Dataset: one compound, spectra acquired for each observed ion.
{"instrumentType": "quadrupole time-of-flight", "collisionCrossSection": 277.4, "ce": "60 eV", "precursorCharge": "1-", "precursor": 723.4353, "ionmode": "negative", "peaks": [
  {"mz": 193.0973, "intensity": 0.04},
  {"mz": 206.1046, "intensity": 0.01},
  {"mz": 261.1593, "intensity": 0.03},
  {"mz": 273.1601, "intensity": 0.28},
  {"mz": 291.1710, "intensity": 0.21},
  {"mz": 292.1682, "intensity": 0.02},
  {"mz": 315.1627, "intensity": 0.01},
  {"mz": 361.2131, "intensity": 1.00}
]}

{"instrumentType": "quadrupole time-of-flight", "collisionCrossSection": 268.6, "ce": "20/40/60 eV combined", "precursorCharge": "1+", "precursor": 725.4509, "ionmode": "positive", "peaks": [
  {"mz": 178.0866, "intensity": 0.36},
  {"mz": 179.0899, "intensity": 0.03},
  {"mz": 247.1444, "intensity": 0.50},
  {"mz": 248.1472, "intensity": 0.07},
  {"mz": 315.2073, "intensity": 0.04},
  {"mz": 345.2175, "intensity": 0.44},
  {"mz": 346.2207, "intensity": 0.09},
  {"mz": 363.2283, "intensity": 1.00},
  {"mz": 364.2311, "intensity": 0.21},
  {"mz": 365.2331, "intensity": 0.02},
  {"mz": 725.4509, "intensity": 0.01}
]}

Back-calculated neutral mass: 362.2213 from 723.4353 as [2M-H]-, 362.2218 from 725.4509 as [2M+H]+.
- Molecular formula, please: C20H30N2O4
- Note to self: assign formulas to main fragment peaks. from the [2M-H]- precursor, 361.2131 C20H29N2O4-, 291.1710 C16H23N2O3-, 273.1601 C16H21N2O2-, 193.0973 C10H13N2O2-
- Inferred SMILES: CC(C)Cc1cc(C(=O)N2CCCC2C2COCCC2(C)O)cc(O)n1
- Give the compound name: 4-[2-(4-hydroxy-4-methyloxan-3-yl)pyrrolidine-1-carbonyl]-6-(2-methylpropyl)pyridin-2-ol
